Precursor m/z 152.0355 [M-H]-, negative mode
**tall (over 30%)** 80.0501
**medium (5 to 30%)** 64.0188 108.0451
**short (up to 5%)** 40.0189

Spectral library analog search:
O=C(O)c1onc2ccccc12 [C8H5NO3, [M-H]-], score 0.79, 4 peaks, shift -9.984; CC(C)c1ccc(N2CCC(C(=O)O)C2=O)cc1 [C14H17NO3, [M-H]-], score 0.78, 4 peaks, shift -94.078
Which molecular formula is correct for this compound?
C7H7NO3
Major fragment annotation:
108.0451 C6H6NO-, 80.0501 C5H6N-, 64.0188 C4H2N-
Neutral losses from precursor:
CO2 (carbon dioxide) to 108.0451
Name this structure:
2-Hydroxy-6-methylisonicotinic acid
What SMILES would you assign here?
c1(C)cc(C(=O)O)cc(=O)[nH]1
Instrument:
Orbitrap ID-X
Which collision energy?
NCE 60%
